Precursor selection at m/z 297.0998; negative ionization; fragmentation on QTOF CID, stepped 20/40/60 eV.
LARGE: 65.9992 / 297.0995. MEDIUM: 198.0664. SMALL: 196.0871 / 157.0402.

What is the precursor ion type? [M-H]-. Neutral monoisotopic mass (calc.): 298.1066. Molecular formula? C15H14N4O3. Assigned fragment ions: 198.0664 C11H8N3O-, 65.9992 C3NO-. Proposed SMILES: COc1cc(C(=O)Nc2cn(-c3ccccc3)nc2C)on1.
